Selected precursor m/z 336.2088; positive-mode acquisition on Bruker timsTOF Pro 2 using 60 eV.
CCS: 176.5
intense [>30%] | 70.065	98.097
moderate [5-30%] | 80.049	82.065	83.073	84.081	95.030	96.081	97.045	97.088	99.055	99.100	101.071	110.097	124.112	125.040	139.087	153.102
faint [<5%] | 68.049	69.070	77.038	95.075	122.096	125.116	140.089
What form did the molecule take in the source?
[M+H]+
So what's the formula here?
C18H26FN3O2
In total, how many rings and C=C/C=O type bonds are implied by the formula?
7
Substructures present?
tertiary amine; urea; benzene ring; piperidine; aryl fluoride
Putative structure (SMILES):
CN1CCN(C2CCN(CCCOc3ccc(F)cc3)CC2)C1=O
